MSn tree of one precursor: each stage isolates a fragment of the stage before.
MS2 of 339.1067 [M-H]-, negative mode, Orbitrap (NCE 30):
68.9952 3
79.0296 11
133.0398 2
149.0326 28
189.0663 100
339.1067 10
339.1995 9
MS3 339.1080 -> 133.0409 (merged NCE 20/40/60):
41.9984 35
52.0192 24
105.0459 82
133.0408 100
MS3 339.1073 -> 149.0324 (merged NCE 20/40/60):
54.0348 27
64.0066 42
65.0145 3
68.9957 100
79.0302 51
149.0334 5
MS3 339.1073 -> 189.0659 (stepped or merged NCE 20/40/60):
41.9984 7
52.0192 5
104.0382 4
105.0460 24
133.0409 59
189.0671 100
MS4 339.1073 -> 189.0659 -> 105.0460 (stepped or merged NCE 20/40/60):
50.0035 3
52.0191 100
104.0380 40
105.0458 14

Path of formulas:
C15H14F3N4O2- -(C8H9F3N2O)-> C7H5N2O-
C15H14F3N4O2- -(C10H10N2O2)-> C5H4F3N2-
C15H14F3N4O2- -(C5H5F3N2)-> C10H9N2O2- -(C4H4O2)-> C6H5N2-
Formula: C15H15F3N4O2
Smiles: CCC(=O)Nc1ccc(NC(=O)c2cc(C(F)(F)F)nn2C)cc1
